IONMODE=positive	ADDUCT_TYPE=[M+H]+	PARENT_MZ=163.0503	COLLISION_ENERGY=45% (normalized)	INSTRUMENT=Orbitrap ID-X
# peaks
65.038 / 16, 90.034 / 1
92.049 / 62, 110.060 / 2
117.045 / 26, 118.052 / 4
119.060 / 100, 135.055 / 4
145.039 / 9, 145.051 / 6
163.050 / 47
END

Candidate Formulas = C8H6N2O2 (+0.6 ppm)
Formula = C8H6N2O2
Smiles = O=C(O)c1ccc2nc[nH]c2c1
